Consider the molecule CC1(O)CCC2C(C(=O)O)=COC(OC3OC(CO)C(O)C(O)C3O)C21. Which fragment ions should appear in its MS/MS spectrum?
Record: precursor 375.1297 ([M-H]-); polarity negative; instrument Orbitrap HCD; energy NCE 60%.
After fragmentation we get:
| ProductMz | INTENSITY | annotation |
| :--- | :--- | :--- |
| 41.0029 | 7 | C2HO- |
| 55.0186 | 5 | C3H3O- |
| 57.0342 | 6 | C3H5O- |
| 59.0135 | 100 | C2H3O2- |
| 69.0343 | 6 | C4H5O- |
| 71.0135 | 33 | C3H3O2- |
| 83.0499 | 20 | C5H7O- |
| 85.0292 | 8 | C4H5O2- |
| 89.0242 | 6 | C3H5O3- |
| 93.0343 | 8 | C6H5O- |
| 95.0500 | 6 | C6H7O- |
| 107.0499 | 50 | C7H7O- |
| 113.0242 | 5 | C5H5O3- |
| 125.0605 | 22 | C7H9O2- |
| 133.0656 | 8 | C9H9O- |
| 151.0761 | 31 | C9H11O2- |
